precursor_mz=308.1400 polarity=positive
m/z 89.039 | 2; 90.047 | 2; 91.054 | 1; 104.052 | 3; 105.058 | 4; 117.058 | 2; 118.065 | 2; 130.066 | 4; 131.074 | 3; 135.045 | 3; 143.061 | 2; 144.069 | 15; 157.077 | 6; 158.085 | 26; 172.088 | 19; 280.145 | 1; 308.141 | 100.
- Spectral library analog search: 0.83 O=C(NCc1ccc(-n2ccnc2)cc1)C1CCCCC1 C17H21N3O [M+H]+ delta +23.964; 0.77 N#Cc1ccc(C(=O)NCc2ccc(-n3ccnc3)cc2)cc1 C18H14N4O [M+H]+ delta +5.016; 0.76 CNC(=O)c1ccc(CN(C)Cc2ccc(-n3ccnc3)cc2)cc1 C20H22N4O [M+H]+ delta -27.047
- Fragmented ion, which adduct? [M+H]+
- Exact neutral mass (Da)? 307.1321
- Composition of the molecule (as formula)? C18H17N3O2
- Class-specific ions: 135.045 = methylenedioxybenzyl or methoxybenzoyl
- Deduced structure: O1COc2ccc(CNCc3ccc(-n4ccnc4)cc3)cc21
- MS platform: Bruker timsTOF Pro 2
- Collision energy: stepped 20/40/60 eV
- CCS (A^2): 169.3
